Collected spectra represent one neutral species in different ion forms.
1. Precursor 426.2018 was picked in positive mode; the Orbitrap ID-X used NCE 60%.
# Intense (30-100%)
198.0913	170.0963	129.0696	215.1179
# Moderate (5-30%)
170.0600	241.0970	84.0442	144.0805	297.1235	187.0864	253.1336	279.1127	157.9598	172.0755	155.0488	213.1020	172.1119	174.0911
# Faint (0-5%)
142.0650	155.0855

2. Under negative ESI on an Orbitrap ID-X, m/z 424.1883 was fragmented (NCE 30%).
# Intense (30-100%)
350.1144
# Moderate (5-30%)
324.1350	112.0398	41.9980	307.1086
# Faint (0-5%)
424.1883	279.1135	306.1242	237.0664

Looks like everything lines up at 425.1945 from 426.2018 as [M+H]+; 425.1956 from 424.1883 as [M-H]- neutral.
1. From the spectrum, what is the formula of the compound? C23H27N3O5
2. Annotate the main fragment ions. from the [M-H]- precursor, 350.1144 C19H16N3O4-, 324.1350 C18H18N3O3-, 307.1086 C18H15N2O3-, 112.0398 C5H6NO2-, 41.9980 CNO-
3. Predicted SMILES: CC(C)(C)OC(=O)NCCCC#Cc1cccc2c1CN(C1CCC(=O)NC1=O)C2=O
